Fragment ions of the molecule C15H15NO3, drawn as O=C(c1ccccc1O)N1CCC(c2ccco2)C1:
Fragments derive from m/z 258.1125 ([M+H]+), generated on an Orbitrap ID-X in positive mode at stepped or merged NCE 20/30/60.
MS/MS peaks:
44.0493 12 C2H6N+
65.0383 19 C5H5+
91.0539 4 C7H7+
93.0331 7 C6H5O+
95.0487 7 C6H7O+
103.0538 4 C8H7+
111.0437 6
121.0280 95 C7H5O2+
121.0643 4 C8H9O+
138.0909 72 C8H12NO+
150.0545 3 C8H8NO2+
258.1124 100 C15H16NO3+
